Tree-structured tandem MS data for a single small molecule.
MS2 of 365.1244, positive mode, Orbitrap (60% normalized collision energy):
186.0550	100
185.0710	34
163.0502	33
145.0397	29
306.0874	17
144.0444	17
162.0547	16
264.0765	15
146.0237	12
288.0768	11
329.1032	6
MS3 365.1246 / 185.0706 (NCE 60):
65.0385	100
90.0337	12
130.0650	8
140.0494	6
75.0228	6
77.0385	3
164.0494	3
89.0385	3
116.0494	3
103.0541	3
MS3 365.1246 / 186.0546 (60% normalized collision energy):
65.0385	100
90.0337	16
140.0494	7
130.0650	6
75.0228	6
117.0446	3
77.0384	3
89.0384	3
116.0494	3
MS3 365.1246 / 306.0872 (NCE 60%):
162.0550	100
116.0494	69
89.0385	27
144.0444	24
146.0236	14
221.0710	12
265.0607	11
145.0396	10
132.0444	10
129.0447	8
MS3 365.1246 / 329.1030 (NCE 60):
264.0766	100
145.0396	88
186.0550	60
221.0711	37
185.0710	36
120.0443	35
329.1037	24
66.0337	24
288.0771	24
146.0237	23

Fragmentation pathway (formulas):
C19H17N4O4+, minus H4O2 gives C19H13N4O2+
Adduct: [M+H]+
Formula: C19H16N4O4
Class: Benzoic acids and derivatives
Smiles: Cc1cc(Nc2ccccc2C(=O)O)nc(Nc2ccc(C(=O)O)cc2)n1
Name: Bisanilinopyrimidine, 3k
